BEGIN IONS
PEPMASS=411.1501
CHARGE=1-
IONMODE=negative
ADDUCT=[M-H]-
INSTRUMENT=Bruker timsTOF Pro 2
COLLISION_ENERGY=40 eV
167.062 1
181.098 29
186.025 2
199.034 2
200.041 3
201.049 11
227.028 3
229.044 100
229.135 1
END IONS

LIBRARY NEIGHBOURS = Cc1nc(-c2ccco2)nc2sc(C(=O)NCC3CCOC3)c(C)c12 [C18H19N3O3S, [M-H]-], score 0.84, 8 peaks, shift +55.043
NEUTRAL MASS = 412.1569
FORMULA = C21H24N4O3S
FRAGMENTS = 229.044 C12H9N2OS-, 201.049 C11H9N2S-, 181.098 C9H13N2O2-
RDBE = 12
SMILES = CNC(=O)C1(NC(=O)c2sc3nc(-c4ccco4)nc(C)c3c2C)CCCCC1
